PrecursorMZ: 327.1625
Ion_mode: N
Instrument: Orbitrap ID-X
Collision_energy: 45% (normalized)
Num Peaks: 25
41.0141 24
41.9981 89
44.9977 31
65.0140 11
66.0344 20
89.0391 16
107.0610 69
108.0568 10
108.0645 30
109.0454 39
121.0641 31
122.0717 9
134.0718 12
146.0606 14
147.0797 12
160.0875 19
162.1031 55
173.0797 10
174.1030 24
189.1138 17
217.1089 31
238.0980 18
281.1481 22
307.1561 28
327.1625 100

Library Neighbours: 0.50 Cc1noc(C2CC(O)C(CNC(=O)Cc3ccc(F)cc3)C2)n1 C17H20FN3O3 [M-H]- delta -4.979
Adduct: [M-H]-
Neutral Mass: 328.1699
Candidate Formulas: C18H21FN4O (-0.5 ppm), C13H21F5N4 (+3.5 ppm), C11H18F2N10 (+4.2 ppm); 20 CHNOPSFCl formulas within 5 ppm
Formula: C18H21FN4O
Precursor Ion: C18H20FN4O-
Fragments: 162.1031 C9H12N3-; 121.0641 C6H7N3-; 109.0454 C7H6F-; 107.0610 C6H7N2-; 41.9981 CNO-
Rdbe: 10
Smiles: Cc1cccc(C(=O)N2CCCC(c3n[nH]c(C4CC4)n3)C2)c1F
